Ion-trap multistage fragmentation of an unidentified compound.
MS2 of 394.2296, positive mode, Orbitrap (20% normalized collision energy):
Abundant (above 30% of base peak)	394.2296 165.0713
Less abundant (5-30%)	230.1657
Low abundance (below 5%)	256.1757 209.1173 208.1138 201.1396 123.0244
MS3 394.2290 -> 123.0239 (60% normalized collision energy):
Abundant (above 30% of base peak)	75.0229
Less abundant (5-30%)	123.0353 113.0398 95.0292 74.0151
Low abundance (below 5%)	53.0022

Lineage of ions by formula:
C24H29FN3O+ -(C17H25N3)-> C7H4FO+
{"adduct": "[M+H]+", "formula": "C24H28FN3O", "smiles": "N1(C)CCN2c3c(cccc31)C1CN(CCCC(=O)c3ccc(F)cc3)CCC12", "name": "lumateperone"}
